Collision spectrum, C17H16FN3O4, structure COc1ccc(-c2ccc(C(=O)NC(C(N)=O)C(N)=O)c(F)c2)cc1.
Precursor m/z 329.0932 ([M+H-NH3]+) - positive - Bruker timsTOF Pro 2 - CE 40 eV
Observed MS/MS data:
286.088:4 240.082:12 230.102:3 230.096:5 229.066:100 227.070:2 214.045:4 201.071:15 199.075:2 186.049:14 158.056:4 122.061:54
